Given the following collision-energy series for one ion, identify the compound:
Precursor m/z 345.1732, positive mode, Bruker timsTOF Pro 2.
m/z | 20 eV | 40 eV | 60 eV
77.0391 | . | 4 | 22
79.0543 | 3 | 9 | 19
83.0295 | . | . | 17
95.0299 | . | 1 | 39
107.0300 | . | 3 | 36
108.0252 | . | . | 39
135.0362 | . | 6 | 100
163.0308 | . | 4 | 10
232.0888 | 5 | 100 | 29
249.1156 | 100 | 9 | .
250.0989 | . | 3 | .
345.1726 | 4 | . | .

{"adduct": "[M+H]+", "fragments": "249.1156 C12H14FN4O+; 232.0888 C12H11FN3O+; 95.0299 C6H4F+; 79.0543 C6H7+; 77.0391 C6H5+", "formula": "C18H21FN4O2", "smiles": "CC(C)c1nc(C(=O)NC2C=CC(CO)C2)nn1-c1cccc(F)c1"}
